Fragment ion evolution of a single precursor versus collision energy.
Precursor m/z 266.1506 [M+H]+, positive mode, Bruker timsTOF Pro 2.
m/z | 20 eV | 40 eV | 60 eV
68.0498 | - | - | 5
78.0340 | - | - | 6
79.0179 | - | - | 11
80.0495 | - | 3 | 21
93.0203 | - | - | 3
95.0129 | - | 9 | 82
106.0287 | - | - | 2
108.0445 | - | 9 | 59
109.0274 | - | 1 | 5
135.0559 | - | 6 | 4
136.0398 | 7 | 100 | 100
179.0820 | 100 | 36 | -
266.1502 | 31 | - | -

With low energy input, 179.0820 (C9H11N2O2+) is the prominent product ion; with high energy input, 136.0398 (C7H6NO2+) is.
Identify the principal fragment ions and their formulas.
179.0820 C9H11N2O2+, 136.0398 C7H6NO2+, 108.0445 C6H6NO+, 80.0495 C5H6N+, 79.0179 C5H3O+
Elemental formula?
C13H19N3O3
Identify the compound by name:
1-methyl-N-[2-(morpholin-4-yl)ethyl]-6-oxo-1,6-dihydropyridine-3-carboxamide
Molecular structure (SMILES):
C1CN(CCNC(=O)c2ccc(=O)n(C)c2)CCO1
